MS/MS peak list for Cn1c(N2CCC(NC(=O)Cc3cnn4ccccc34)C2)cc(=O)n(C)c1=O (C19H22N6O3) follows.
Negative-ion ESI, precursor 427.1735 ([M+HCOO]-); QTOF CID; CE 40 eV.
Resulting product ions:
# w (up to 5%)
180.0773 [C8H10N3O2-]
# m (5 to 30%)
147.0559 154.0622 [C6H8N3O2-] 157.0404 [C9H5N2O-] 178.0622 [C8H8N3O2-] 187.0884 [C11H11N2O-] 206.0947 [C10H12N3O2-] 214.0985 [C12H12N3O-]
# s (over 30%)
174.0673 [C9H8N3O-] 223.1201 [C10H15N4O2-] 354.1567 [C18H20N5O3-] 381.1683 [C19H21N6O3-]
CCS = 201.2
